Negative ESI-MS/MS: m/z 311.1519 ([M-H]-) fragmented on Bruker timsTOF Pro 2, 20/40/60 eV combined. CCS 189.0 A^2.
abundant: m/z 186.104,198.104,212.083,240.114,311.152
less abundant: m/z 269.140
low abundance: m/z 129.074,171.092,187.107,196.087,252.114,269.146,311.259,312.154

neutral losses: C2H2O (ketene) to 269.140
formula: C17H20N4O2
groups: amide, benzene ring, pyrazole
smiles: CC(=O)N1CC(C(=O)Nc2cc(-c3cc(C)cc(C)c3)n[nH]2)C1
